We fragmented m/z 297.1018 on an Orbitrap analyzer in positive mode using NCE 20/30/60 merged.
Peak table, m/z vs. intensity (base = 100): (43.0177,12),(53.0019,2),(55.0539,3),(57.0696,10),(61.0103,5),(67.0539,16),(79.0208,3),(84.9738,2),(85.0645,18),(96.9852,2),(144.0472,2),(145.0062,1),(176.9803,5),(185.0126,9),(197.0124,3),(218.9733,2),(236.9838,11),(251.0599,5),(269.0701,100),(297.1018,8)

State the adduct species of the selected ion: [M+H]+
Formulas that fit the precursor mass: C10H10F2N8O (-0.1 ppm), C12H16N4O3S (+0.7 ppm), C7H17ClN8OS (+3.6 ppm); 19 CHNOPSFCl formulas within 5 ppm
Which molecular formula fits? C12H16N4O3S
Functional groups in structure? ester, imidazole
Proposed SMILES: c12sc(NCC3CCCO3)nn1cnc2C(=O)OCC
